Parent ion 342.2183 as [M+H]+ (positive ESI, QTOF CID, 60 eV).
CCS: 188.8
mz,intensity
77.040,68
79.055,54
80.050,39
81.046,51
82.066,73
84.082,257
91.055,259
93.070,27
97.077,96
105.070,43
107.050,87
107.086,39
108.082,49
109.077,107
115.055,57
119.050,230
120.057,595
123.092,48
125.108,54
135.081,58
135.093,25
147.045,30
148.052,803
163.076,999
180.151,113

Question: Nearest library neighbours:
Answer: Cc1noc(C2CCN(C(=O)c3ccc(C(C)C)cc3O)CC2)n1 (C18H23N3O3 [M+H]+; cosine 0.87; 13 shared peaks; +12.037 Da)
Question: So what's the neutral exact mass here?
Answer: 341.2103
Question: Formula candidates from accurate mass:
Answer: C20H27N3O2 (+2.0 ppm), C10H25F2N9O2 (+3.2 ppm), C17H31ClF3N (+3.8 ppm), C13H32N3O5P (+9.0 ppm); 30 CHNOPSFCl formulas within 10 ppm
Question: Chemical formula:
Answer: C20H27N3O2
Question: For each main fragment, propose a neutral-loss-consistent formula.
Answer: 180.151 C10H18N3+, 163.076 C10H11O2+, 119.050 C8H7O+, 109.077 C6H9N2+, 97.077 C5H9N2+, 91.055 C7H7+, 84.082 C5H10N+, 82.066 C5H8N+
Question: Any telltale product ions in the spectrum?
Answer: 91.055 = benzyl/tropylium, 84.082 = tetrahydropyridinium (piperidine type), 77.040 = phenyl
Question: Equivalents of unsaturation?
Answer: 9
Question: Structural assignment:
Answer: CCn1cc(C2CCN(C(=O)c3ccc(C(C)C)cc3O)CC2)cn1
